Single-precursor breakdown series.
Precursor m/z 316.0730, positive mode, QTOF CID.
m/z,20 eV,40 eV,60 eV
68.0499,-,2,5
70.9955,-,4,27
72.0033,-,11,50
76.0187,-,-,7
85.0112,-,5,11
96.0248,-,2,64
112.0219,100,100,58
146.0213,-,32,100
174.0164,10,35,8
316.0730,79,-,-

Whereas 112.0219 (C5H6NS+) is the most intense fragment under gentle conditions, 146.0213 (C6H3F3N+) prevails under harsh ones.
Adduct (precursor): [M+H]+. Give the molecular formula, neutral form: C13H12F3N3OS. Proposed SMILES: Cc1csc(CN(C)C(=O)c2cccnc2C(F)(F)F)n1. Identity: N-methyl-N-[(4-methyl-1,3-thiazol-2-yl)methyl]-2-(trifluoromethyl)pyridine-3-carboxamide.
